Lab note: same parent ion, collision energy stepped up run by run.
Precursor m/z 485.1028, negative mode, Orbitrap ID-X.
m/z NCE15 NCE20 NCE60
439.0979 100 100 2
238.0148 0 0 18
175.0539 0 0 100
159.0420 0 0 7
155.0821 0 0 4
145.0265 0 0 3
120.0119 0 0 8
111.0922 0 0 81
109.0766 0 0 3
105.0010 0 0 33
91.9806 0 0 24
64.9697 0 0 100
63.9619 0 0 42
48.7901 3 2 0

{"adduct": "[M+HCOO]-", "fragments": "439.0979 C17H22F3N2O4S2-; 111.0922 C6H11N2-; 105.0010 C3H5O2S-; 91.9806 CH2NO2S-; 64.9697 HO2S-; 63.9619 O2S-", "formula": "C17H23F3N2O4S2", "smiles": "O=S(=O)(Cc1ccc(C(F)(F)F)cc1)NCC1CCN(S(=O)(=O)C2CC2)CC1"}
